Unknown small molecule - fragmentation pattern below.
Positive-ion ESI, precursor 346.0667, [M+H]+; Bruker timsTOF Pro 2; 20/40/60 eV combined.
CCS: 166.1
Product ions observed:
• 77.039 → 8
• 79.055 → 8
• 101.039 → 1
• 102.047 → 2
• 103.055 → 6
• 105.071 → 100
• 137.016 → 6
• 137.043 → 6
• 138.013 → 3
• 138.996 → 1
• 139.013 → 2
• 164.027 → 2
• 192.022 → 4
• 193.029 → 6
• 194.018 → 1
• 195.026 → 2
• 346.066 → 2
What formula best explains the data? C18H16ClNO2S
Which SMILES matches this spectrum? Cc1ccc(CS(=O)Cc2coc(-c3ccccc3Cl)n2)cc1
